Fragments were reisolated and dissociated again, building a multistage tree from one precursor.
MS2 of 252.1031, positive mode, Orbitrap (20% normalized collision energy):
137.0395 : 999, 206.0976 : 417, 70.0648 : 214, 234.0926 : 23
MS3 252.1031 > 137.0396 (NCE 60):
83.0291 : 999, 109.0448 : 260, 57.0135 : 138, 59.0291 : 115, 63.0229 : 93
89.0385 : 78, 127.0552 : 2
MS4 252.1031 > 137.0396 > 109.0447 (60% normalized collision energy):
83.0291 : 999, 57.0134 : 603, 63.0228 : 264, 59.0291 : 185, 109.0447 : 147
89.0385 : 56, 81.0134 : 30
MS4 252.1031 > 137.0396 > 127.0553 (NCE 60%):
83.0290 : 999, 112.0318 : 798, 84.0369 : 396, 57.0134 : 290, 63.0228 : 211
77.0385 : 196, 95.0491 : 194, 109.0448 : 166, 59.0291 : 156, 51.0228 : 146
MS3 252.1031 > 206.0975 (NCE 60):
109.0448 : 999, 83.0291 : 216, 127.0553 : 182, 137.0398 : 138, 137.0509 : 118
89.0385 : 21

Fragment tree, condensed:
C13H15FNO3+ -(C5H9NO2)-> C8H6FO+ -(CO)-> C7H6F+
C13H15FNO3+ -(CH2O2)-> C12H13FNO+
1. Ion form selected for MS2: [M+H]+
2. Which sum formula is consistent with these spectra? C13H14FNO3
3. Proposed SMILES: Cc1cc(F)cc(C(=O)NC2(C(=O)O)CCC2)c1
